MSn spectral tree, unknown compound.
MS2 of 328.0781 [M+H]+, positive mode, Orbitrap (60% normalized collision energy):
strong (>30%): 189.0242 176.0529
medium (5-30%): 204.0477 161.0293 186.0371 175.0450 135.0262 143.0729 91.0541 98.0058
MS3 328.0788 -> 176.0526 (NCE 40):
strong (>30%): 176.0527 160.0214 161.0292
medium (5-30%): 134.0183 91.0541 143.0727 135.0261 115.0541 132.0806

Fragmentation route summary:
C13H18N3O3S2+ -(C3H8N2O3S)-> C10H10NS+
Molecular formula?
C13H17N3O3S2
Write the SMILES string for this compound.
Cc1ccc(C)n1-c1sccc1C(=O)NCCS(N)(=O)=O
